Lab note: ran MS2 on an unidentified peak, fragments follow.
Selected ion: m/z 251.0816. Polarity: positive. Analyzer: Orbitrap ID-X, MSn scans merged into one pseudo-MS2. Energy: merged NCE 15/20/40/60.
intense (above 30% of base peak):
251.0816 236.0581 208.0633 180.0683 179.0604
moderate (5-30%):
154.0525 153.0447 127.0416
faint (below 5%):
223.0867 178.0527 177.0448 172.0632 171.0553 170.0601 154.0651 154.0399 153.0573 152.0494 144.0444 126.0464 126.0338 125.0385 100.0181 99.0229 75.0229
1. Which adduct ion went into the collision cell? [M+H]+
2. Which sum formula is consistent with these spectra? C15H10N2O2
3. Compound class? Indolonaphthyridine alkaloids
4. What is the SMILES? COc1ccc2c3ccnc4ccc(=O)n(c2c1)c43
5. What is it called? 9-Methoxycanthin-6-one
